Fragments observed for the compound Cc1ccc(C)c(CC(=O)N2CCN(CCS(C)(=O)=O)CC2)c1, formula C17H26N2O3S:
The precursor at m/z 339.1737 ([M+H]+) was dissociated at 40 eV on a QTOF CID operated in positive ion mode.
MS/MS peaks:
high, over 30%: 119.0859 [C9H11+]	193.1007 [C7H17N2O2S+]	99.0924 [C5H11N2+] | mid, 5 to 30%: 150.0589 [C5H12NO2S+] | low, up to 5%: 113.1073 [C6H13N2+]	87.0922 [C4H11N2+]	91.0551 [C7H7+]	84.0688 [C4H8N2+]
